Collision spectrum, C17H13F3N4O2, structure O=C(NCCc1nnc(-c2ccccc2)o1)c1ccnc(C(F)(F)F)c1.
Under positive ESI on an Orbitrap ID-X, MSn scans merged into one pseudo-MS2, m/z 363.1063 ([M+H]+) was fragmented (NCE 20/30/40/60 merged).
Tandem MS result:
mass/charge	height	assignment
55.0178	16	C3H3O+
77.0385	14	C6H5+
95.0491	23
104.0494	13
105.0334	16
119.0603	19	C7H7N2+
145.0759	12	C9H9N2+
173.0710	100	C10H9N2O+
